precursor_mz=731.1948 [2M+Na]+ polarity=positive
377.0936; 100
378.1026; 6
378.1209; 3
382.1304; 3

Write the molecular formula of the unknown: C19H18N2O3S. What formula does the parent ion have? C38H36N4NaO6S2+. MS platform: Bruker timsTOF Pro 2. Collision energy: 40 eV. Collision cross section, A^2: 261.9.
